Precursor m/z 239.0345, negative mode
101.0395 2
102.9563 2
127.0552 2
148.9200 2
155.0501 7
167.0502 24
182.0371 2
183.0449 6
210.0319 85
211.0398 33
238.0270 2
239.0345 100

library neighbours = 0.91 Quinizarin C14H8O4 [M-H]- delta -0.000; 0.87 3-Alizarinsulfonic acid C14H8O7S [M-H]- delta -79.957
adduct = [M-H]-
neutral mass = 240.0423
candidate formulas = C14H8O4 (-2.0 ppm), C8H9N4O3P (+2.3 ppm), C7H8N6O2S (-4.9 ppm); 12 CHNOPSFCl formulas within 5 ppm
formula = C14H8O4
fragments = 211.0398 C13H7O3-, 210.0319 C13H6O3-, 167.0502 C12H7O-
class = Benzenoids > Anthracenes > Anthraquinones
np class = Polyketides / Polycyclic aromatic polyketides / Anthraquinones and anthrones
smiles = O=C1c2ccccc2C(=O)c2c1ccc(O)c2O
name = Alizarin
instrument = Orbitrap ID-X, MSn scans merged into one pseudo-MS2
collision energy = stepped or merged NCE 20/40/60
